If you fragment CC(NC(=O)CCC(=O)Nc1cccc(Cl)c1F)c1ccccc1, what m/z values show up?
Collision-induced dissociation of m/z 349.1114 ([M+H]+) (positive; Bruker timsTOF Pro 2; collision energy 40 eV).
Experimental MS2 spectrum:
abundant: 105.0701
less abundant: 228.0234, 103.0538, 100.0392
low abundance: 171.9967, 79.0543, 77.0389, 72.0446
